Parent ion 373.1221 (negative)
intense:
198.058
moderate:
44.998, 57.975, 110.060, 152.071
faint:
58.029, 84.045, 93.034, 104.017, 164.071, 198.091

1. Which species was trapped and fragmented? [M+HCOO]-
2. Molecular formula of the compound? C18H20N2O2S
3. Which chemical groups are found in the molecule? amide, thioether, benzene ring, indole, furan
4. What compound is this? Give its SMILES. c1cc(C)oc1CNC(=O)CCSCc1c[nH]c2ccccc12
5. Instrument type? Orbitrap ID-X
6. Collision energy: stepped or merged NCE 20/60
